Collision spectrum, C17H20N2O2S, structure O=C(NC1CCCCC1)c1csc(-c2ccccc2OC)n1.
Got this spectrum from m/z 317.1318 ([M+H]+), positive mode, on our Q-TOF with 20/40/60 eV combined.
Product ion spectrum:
-----
[91.055,5.8]
[133.053,4.4]
[137.006,4.7]
[146.061,6.6]
[175.010,7.1]
[190.033,14.8]
[203.004,5.1]
[217.044,4.6]
[218.028,100.0]
[235.055,38.7]
[236.049,8.0]
[317.132,59.5]
-----
Collision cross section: 178.9
